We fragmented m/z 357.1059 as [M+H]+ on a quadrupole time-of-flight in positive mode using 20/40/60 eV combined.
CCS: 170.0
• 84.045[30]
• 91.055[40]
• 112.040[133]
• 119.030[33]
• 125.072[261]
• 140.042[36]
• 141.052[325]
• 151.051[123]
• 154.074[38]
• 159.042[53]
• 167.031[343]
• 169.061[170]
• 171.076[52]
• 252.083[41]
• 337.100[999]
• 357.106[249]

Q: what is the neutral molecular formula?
C16H15F3N2O4
Precursor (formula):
C16H16F3N2O4+
Which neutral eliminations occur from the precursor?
FH (hydrogen fluoride) to 337.100
What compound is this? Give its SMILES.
O(Cc1cc(=O)n(C)c(=O)n1C)C(=O)Cc1cccc(C(F)(F)F)c1
